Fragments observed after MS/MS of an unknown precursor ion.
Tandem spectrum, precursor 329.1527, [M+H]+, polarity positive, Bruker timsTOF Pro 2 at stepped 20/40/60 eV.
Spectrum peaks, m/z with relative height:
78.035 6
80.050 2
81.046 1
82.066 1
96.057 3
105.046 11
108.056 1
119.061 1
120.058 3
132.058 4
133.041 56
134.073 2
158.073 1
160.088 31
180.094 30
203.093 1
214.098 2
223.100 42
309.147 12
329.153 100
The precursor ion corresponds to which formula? C16H18FN6O+. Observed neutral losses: FH (hydrogen fluoride) to 309.147. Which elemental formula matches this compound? C16H17FN6O. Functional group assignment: amide; aniline nitrogen; nitrile; pyrrolidine. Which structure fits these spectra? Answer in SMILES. Cn1cc(C#N)cc1C(=O)NCC1CC(F)CN1c1cccnn1.
